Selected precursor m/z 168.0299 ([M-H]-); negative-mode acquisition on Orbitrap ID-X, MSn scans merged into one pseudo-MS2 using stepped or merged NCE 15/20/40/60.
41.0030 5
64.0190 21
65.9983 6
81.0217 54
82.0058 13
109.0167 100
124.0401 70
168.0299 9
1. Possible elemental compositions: C5H9F2NOS (-0.7 ppm), C7H7NO4 (-2.0 ppm)
2. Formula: C7H7NO4
3. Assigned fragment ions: 124.0401 C6H6NO2-; 109.0167 C5H3NO2-; 81.0217 C4H3NO-; 64.0190 C4H2N-
4. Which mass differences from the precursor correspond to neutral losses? CO2 (carbon dioxide) to 124.0401
5. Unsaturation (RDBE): 5
6. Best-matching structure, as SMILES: COc1cc[nH]c(=O)c1C(=O)O
